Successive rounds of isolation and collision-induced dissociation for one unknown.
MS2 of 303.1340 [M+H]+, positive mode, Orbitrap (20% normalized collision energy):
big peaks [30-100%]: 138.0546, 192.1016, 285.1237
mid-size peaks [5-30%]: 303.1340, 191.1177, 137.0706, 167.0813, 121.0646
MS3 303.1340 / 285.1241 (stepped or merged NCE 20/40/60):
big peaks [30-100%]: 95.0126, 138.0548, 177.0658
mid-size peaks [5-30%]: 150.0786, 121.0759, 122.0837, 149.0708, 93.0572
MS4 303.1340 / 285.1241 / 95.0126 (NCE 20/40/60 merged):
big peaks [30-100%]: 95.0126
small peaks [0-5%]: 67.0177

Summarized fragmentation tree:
C16H19N2O4+, minus H2O gives C16H17N2O3+, minus C11H14N2O gives C5H3O2+
Provide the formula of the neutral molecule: C16H18N2O4. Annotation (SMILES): Cc1ccc(OCC(=O)NCCNC(=O)c2ccco2)cc1.
